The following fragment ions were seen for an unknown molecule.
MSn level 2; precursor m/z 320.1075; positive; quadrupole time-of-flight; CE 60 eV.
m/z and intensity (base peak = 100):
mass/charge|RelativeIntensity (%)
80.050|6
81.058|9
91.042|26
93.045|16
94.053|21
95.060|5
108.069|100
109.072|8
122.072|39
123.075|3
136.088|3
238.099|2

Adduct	[M+H]+
Formula	C15H17N3O3S
Smiles	CN(C)c1cccc(NS(=O)(=O)c2ccc3c(c2)CCO3)n1
